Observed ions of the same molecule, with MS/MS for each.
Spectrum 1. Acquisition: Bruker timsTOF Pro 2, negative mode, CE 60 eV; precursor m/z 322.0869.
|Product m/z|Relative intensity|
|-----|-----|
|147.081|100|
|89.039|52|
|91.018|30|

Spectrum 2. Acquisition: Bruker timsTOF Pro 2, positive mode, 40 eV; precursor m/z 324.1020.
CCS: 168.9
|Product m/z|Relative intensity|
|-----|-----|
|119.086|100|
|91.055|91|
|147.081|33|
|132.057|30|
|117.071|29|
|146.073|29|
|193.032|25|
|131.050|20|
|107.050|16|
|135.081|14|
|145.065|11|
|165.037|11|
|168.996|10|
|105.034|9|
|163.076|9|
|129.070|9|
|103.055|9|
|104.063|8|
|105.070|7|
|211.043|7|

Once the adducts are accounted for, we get 323.0942 from 322.0869 as [M-H]-; 323.0947 from 324.1020 as [M+H]+.
1. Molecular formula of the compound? C14H17N3O4S
2. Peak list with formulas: from the [M+H]+ precursor, 193.032 C10H9O2S+, 147.081 C10H11O+, 119.086 C9H11+, 117.071 C9H9+, 91.055 C7H7+
3. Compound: N-(5-ethyl-1,2,4-oxadiazol-3-yl)-2,2-dimethyl-2,3-dihydro-1-benzofuran-7-sulfonamide
4. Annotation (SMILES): CCc1nc(NS(=O)(=O)c2cccc3c2OC(C)(C)C3)no1
